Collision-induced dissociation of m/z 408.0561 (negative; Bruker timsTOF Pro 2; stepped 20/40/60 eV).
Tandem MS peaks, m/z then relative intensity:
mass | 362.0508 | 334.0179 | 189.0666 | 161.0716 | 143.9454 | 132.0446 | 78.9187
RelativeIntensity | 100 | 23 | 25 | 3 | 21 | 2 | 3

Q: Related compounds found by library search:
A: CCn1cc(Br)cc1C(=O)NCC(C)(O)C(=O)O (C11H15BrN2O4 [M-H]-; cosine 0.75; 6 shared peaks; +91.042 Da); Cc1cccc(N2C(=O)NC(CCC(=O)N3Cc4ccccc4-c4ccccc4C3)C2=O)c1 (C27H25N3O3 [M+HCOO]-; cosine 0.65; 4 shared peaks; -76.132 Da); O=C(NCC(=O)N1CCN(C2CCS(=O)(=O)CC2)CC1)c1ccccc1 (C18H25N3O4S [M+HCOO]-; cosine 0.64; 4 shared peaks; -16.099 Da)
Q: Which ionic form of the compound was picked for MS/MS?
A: [M+HCOO]-
Q: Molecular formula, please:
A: C16H18BrN3O2
Q: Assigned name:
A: 4-bromo-1-ethyl-N-{[3-(methylcarbamoyl)phenyl]methyl}-1H-pyrrole-2-carboxamide
Q: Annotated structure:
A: c1ccc(C(=O)NC)cc1CNC(=O)c1cc(Br)cn1CC
